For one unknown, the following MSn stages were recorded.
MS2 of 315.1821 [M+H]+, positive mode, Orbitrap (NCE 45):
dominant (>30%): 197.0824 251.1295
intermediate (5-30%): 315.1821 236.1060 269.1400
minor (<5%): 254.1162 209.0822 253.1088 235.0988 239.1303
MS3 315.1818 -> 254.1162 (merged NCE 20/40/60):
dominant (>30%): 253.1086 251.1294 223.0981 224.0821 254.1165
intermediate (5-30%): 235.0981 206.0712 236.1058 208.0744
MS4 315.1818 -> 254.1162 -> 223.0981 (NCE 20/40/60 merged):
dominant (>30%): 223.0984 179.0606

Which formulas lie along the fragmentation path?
C17H23N4O2+ -(C3H9O)-> C14H14N4O+ -(CH3O)-> C13H11N4+
FORMULA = C17H22N4O2
SMILES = c12ccccc1nc(N)c1nc(COCC)n(CC(C)(C)O)c12
NAME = 1-[2-(ethoxymethyl)-4-imino-5H-imidazo[4,5-c]quinolin-1-yl]-2-methylpropan-2-ol
